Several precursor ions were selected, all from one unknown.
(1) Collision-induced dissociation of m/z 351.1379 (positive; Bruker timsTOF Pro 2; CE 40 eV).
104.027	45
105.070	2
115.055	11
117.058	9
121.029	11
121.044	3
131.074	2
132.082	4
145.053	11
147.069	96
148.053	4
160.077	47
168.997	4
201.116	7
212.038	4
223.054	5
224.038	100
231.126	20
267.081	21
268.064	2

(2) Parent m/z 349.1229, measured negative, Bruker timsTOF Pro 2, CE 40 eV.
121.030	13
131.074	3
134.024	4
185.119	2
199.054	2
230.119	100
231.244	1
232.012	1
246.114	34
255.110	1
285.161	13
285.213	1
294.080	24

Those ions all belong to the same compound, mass 350.1306 from 351.1379 as [M+H]+, 350.1302 from 349.1229 as [M-H]-.
{"formula": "C17H22N2O4S", "fragments": "from the [M-H]- precursor, 294.080 C14H16NO4S-; 230.119 C14H16NO2-; 121.030 C7H5O2-", "smiles": "O=C(c1ccc(S(=O)(=O)NC2CC2)cc1)N1CCOCC1C1CC1"}
